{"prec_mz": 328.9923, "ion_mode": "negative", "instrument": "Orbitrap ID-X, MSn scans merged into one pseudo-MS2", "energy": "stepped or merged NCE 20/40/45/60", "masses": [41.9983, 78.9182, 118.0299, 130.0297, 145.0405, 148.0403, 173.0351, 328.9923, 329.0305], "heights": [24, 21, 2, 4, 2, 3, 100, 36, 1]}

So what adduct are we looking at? [M-H]-. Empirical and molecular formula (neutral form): C15H11BrN2O2. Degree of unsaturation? 11. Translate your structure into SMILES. O=C1Cc2cc(NC(=O)c3ccc(Br)cc3)ccc2N1.
